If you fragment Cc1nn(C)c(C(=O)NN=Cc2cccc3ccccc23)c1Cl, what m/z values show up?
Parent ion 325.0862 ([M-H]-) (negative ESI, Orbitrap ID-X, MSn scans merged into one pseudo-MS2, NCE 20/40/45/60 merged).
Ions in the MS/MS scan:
325.0861|1000 C17H14ClN4O-
87.9957|607
129.0219|443 C5H6ClN2-
72.9724|341
52.0192|86
41.9980|77 CNO-
